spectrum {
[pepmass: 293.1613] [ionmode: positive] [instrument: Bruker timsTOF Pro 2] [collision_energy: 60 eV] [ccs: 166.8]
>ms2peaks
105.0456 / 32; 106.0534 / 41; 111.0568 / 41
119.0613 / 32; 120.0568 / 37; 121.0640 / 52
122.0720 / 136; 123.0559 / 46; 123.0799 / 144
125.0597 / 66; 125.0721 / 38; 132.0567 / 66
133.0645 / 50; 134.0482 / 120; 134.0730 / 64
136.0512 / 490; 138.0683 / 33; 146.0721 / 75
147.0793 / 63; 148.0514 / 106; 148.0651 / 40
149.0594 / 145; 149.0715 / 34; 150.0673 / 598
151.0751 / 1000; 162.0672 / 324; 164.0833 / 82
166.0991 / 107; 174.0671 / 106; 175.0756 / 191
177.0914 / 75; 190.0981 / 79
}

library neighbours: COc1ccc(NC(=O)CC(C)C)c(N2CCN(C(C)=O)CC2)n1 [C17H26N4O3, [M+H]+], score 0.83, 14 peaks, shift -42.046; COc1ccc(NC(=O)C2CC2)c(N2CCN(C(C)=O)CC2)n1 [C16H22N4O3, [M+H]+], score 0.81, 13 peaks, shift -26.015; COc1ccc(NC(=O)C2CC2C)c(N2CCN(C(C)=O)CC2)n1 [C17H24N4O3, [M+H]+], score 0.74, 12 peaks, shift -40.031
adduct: [M+H]+
neutral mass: 292.1535
formula: C14H20N4O3
fragments: 162.0672 C8H8N3O+, 150.0673 C7H8N3O+, 136.0512 C6H6N3O+, 134.0482 C7H6N2O+, 122.0720 C6H8N3+
smiles: COc1ccc(NC(C)=O)c(N2CCN(C(C)=O)CC2)n1
